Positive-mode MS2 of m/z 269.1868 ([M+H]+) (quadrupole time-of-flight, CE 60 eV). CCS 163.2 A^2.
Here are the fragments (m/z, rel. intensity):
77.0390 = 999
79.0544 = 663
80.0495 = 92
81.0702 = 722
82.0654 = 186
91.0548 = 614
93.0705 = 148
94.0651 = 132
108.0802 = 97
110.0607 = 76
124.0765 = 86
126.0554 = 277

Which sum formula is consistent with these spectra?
C14H24N2O3
Annotate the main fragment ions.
81.0702 C6H9+; 79.0544 C6H7+; 77.0390 C6H5+
Structure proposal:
COCC1CCN(C(=O)N2CCC3(CCOC3)C2)C1
